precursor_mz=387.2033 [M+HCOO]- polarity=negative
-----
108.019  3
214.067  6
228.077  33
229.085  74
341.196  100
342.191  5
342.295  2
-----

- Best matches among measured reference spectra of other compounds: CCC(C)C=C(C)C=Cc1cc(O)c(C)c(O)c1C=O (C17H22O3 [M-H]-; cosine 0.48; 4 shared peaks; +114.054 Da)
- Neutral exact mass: 342.2056
- Formula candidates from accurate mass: C15H31FO7 (-0.8 ppm), C19H26N4O2 (-1.4 ppm), C12H23FN10O (+3.1 ppm), C13H32Cl2N6 (-4.2 ppm), C13H28F2N4O4 (-8.1 ppm); 33 CHNOPSFCl formulas within 10 ppm
- What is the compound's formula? C19H26N4O2
- Major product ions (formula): 341.196 C19H25N4O2-, 228.077 C12H10N3O2-
- Tentative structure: C1CC(C)CN1CCOc1ccc(NC(=O)c2cn(C)nc2C)cc1
- Instrument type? Bruker timsTOF Pro 2
- CE: stepped 20/40/60 eV
- Collision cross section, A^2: 222.8
